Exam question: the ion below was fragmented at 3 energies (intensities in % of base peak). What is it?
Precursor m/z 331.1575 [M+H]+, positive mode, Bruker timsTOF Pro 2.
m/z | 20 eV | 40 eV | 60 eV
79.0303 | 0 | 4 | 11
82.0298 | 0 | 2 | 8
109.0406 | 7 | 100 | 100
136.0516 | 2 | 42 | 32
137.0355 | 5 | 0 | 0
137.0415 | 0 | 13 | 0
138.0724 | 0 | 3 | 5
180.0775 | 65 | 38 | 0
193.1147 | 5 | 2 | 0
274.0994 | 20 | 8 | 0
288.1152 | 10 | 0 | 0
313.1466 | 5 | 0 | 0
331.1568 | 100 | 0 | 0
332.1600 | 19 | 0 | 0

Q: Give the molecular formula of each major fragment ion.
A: 288.1152 C15H15FN3O2+, 274.0994 C14H13FN3O2+, 180.0775 C8H10N3O2+
Q: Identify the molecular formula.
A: C17H19FN4O2
Q: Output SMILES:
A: COc1cncc(C(=O)N2CCN(c3cccc(F)c3)CC2C)n1
